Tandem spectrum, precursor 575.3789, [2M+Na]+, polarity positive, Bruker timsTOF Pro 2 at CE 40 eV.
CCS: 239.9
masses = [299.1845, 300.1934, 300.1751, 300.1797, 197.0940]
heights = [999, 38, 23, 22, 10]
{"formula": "C15H24N4O", "groups": "amide; tertiary amine; pyrrolidine; pyrazole", "smiles": "Cc1cnn(CC2CCCN2C(=O)CN(C)C2CC2)c1"}
